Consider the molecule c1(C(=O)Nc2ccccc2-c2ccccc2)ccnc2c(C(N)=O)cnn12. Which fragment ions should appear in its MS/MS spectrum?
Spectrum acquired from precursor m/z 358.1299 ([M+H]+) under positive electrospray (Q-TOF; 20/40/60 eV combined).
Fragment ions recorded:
mass 91.0298 | y 0.08
mass 118.0406 | y 0.21 | label C6H4N3+
mass 119.0248 | y 0.03
mass 146.0354 | y 0.73 | label C7H4N3O+
mass 178.0657 | y 0.03 | label C13H8N+
mass 313.1094 | y 0.02 | label C19H13N4O+
mass 341.1048 | y 1.00 | label C20H13N4O2+
CCS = 185.8
